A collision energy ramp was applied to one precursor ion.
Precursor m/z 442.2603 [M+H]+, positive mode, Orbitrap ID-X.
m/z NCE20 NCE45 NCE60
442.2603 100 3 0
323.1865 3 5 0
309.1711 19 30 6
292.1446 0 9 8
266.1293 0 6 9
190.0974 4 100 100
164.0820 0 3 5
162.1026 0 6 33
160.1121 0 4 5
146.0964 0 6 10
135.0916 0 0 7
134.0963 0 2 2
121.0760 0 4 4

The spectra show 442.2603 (C27H32N5O+) as the strongest signal at low energy, with 190.0974 (C10H12N3O+) taking its place at high energy.
Neutral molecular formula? C27H31N5O
Can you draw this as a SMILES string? O=C(NCCN1CCc2ccccc2C1)c1ccnc(N2CCNC(c3ccccc3)C2)c1
Common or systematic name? 2-(3-PHENYLPIPERAZIN-1-YL)-N-[2-(1,2,3,4-TETRAHYDROISOQUINOLIN-2-YL)ETHYL]PYRIDINE-4-CARBOXAMIDE
